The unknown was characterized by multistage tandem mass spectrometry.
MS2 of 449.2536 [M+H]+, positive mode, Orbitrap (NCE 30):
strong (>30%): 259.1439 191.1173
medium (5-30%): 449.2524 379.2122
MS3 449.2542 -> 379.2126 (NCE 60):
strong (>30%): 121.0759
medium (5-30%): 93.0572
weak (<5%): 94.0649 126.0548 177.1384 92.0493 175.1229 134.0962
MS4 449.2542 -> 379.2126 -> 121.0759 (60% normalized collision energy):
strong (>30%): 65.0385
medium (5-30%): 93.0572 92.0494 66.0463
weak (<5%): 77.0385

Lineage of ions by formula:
C26H33N4O3+ -(C4H6O)-> C22H27N4O2+ -(C15H18N2O2)-> C7H9N2+
- Candidate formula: C26H32N4O3
- Canonical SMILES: Cc1cccc(N2CCN(C(=O)C3CC(=O)N(c4cccc(NC(=O)C(C)C)c4)C3)CC2)c1
- Compound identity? 2-METHYL-N-(3-{4-[4-(3-METHYLPHENYL)PIPERAZINE-1-CARBONYL]-2-OXOPYRROLIDIN-1-YL}PHENYL)PROPANAMIDE
